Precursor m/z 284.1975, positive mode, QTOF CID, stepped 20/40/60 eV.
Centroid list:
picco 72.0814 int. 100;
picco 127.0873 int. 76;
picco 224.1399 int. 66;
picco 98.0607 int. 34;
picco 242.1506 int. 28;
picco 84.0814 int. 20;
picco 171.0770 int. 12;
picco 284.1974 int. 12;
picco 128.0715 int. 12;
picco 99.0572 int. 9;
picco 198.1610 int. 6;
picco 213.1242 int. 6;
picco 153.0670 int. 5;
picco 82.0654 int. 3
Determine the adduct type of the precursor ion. [M+H]+. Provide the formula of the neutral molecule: C14H25N3O3. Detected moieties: urea; carbamate; piperidine. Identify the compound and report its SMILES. O=C(NC1CCN(C(=O)OC(C)C)CC1)N(C)C1CC1.
